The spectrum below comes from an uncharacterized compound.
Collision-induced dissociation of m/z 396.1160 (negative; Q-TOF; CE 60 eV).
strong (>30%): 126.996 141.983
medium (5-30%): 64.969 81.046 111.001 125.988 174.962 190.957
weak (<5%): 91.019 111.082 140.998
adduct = [M-H]-
neutral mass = 397.1227
fragments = 190.957 C6H4ClO3S-; 174.962 C6H4ClO2S-; 126.996 C6H4ClO-; 111.001 C6H4Cl-; 91.019 C6H3O-; 81.046 C4H5N2-; 64.969 HO2S-
formula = C18H24ClN3O3S
rdbe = 8
groups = sulfonamide, benzene ring, imidazole, aryl chloride
smiles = Cn1cncc1CNS(=O)(=O)c1cc(Cl)ccc1OCC1CCCCC1
